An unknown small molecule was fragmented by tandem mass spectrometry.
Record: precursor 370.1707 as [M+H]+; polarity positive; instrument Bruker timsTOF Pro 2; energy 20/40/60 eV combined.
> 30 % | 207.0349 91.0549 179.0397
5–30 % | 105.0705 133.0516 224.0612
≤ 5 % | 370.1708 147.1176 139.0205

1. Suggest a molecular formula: C19H23N5OS
2. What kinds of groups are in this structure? amide; thioether; benzene ring; pyrazole; pyrimidine
3. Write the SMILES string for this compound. CC(C)CC(NC(=O)CSc1ncnc2c1cnn2C)c1ccccc1
